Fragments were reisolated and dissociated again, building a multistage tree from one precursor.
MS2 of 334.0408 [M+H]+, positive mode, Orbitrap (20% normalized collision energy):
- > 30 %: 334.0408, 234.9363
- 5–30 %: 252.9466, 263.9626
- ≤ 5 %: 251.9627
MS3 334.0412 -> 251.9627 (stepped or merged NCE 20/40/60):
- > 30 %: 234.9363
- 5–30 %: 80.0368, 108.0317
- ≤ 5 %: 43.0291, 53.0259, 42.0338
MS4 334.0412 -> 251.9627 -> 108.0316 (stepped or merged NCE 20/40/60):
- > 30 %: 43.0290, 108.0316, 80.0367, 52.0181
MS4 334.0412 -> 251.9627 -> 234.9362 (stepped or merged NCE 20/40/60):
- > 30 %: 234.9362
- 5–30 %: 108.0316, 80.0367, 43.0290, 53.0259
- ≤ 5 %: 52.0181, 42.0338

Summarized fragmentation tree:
C11H17IN3O+ -(C6H10)-> C5H7IN3O+ -(H3IN)-> C5H4N2O+
C11H17IN3O+ -(C6H10)-> C5H7IN3O+ -(H3N)-> C5H4IN2O+
- So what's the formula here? C11H16IN3O
- Structure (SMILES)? CC1CCCCN1C(=O)c1nn(C)cc1I
- Annotated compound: (4-iodo-1-methyl-1H-pyrazol-3-yl)(2-methylpiperidin-1-yl)methanone
